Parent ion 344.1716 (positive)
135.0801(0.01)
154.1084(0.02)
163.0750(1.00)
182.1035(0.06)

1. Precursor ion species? [M+H]+
2. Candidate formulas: C15H23F2N5S (+0.3 ppm), C17H21N5O3 (-0.3 ppm), C12H22ClN9O (+2.2 ppm), C16H25NO7 (+3.6 ppm), C14H22FN5O4 (-3.7 ppm); 20 CHNOPSFCl formulas within 5 ppm
3. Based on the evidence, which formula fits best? C17H21N5O3
4. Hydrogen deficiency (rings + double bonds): 10
5. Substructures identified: lactam, methoxy, tertiary amine, benzene ring, piperazine
6. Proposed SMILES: COc1ccc2c(c1)C(n1cc(CN3CCNC(=O)C3)nn1)CCO2
7. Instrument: Orbitrap ID-X
8. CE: NCE 20%
